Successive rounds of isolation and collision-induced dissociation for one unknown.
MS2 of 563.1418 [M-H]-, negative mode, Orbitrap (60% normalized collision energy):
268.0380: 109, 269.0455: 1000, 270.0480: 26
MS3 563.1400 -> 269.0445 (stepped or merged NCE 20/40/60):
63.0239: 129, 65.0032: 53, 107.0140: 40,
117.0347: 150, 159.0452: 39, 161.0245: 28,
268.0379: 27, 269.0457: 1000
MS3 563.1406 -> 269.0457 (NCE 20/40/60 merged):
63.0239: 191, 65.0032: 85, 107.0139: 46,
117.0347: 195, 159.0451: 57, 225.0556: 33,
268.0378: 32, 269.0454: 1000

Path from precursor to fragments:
C26H27O14- -(C11H18O9)-> C15H9O5-
C26H27O14- -(C11H18O9)-> C15H9O5-
FORMULA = C26H28O14
NAME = apiin
SMILES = O=c1cc(-c2ccc(O)cc2)oc2cc(OC3OC(CO)C(O)C(O)C3OC3OCC(O)(CO)C3O)cc(O)c12
